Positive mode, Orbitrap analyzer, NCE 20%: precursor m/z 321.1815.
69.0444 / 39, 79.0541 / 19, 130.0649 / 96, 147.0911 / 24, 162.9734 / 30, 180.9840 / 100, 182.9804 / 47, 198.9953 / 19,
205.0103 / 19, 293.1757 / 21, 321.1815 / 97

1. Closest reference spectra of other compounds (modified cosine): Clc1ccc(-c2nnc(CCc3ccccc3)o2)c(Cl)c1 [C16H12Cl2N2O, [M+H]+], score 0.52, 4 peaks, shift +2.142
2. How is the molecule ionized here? [M+H-H2O]+
3. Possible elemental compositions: C17H32ClFOS (+0.4 ppm), C18H22N6O (-2.1 ppm), C20H25F3O (-2.8 ppm), C16H31ClO5 (-3.6 ppm), C20H31ClS (+3.8 ppm); 19 CHNOPSFCl formulas within 5 ppm
4. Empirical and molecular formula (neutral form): C18H22N6O
5. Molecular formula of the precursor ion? C18H21N6+
6. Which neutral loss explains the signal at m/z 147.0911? C9H10N4
7. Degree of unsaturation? 11
8. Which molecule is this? rac-(1R,2R)-4-[(1H-pyrazol-1-yl)methyl]-2-({[4-(1H-1,2,3-triazol-1-yl)phenyl]methyl}amino)cyclopentan-1-ol
9. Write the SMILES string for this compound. OC1CC(Cn2cccn2)CC1NCc1ccc(-n2ccnn2)cc1
